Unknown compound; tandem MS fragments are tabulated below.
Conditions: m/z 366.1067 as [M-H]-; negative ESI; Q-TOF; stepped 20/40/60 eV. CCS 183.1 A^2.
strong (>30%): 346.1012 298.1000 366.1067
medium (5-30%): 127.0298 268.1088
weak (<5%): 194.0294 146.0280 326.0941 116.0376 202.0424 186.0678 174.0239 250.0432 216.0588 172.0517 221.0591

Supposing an [M-H]- ion, M works out to 366.1067 + 1.0073 = 367.1140 Da.
109 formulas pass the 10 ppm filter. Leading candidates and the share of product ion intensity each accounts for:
C13H15F2N9S +0.2 ppm, 99%
C17H16F3N3O3 -1.1 ppm, 98%
C11H17F3N7O2P +1.7 ppm, 99%
C10H16F3N9OS -3.0 ppm, 99%
Both C17H16F3N3O3 and C13H15F2N9S account for the product ions equally. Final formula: C17H16F3N3O3 (-1.1 ppm, RDBE 10).
Going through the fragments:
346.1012 C17H14F2N3O3-, loss of hydrogen fluoride (FH)
298.1000 C16H13FN3O2-, loss of CH2F2O
268.1088 C15H14N3O2-, loss of C2HF3O
194.0294 C9H4F2N2O-, loss of C8H11FNO2
127.0298 C8H3N2-, loss of C9H12F3NO3
Spectrum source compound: CCN(Cc1ccoc1)C(=O)c1ccc2[nH]c(=O)n(CC(F)(F)F)c2c1, C17H16F3N3O3.
